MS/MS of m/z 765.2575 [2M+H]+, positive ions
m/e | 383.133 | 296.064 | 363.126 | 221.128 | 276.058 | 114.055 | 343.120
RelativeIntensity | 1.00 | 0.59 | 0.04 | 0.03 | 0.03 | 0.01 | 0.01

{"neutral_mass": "382.1253", "formula": "C17H17F3N4O3", "fragments": "383.133 C17H18F3N4O3+; 296.064 C13H9F3N3O2+; 221.128 C12H17N2O2+", "groups": "amide; benzene ring; morpholine; pyrazole; trifluoromethyl", "smiles": "Cc1ccc(NC(=O)c2[nH]ncc2C(F)(F)F)cc1C(=O)N1CCOCC1", "instrument": "Bruker timsTOF Pro 2", "collision_energy": "20/40/60 eV combined", "ccs": "250.8"}
